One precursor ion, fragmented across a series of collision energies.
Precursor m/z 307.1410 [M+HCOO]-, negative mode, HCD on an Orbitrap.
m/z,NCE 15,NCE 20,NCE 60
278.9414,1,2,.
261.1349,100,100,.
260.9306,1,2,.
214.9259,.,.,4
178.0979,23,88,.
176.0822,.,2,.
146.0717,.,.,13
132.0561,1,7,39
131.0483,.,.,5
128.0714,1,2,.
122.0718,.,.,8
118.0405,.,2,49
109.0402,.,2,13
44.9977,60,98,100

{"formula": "C13H18N4O2", "smiles": "O=C(Nc1cccnc1N1CCOCC1)NC1CC1"}
